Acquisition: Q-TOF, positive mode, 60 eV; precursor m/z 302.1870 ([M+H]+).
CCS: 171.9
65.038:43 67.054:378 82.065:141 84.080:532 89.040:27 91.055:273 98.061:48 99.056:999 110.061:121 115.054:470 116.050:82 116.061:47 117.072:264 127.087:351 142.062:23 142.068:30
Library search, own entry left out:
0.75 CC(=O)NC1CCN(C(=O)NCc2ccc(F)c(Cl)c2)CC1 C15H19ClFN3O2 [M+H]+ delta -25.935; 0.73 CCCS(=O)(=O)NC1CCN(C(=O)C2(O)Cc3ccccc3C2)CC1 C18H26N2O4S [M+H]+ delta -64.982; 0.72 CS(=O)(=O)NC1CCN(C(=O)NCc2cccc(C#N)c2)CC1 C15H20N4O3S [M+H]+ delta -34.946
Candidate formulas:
C17H23N3O2 (+2.3 ppm), C15H28NO3P (-3.2 ppm), C14H27N3O2S (-8.9 ppm); 15 CHNOPSFCl formulas within 10 ppm
So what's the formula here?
C17H23N3O2
Product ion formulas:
127.087 C6H11N2O+; 115.054 C9H7+; 99.056 C4H7N2O+; 84.080 C5H10N+; 67.054 C5H7+
Loss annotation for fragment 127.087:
C11H13NO
Structural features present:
amide; urea; benzene ring; piperidine
Compound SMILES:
CC(=O)NC1CCN(C(=O)NC2CC2c2ccccc2)CC1
Identify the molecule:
4-acetamido-N-(2-phenylcyclopropyl)piperidine-1-carboxamide
